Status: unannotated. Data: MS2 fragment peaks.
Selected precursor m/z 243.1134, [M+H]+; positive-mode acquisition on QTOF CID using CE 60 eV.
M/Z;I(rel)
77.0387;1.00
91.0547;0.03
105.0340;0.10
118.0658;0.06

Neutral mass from [M+H]+: 243.1134 - 1.0073 = 242.1061 Da.
17 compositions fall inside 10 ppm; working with C14H14N2O2 (+2.5 ppm; RDBE 9).
Main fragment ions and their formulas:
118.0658 C8H8N+, loss of C6H7NO2
105.0340 C7H5O+, loss of C7H10N2O; benzoyl
77.0387 C6H5+, loss of C8H10N2O2; phenyl
Fragment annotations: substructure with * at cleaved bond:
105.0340 *C(=O)c1ccccc1
77.0387 *c1ccccc1
Our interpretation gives N-(6-methoxypyridin-2-yl)-N-methylbenzamide (C14H14N2O2): COc1cccc(N(C)C(=O)c2ccccc2)n1
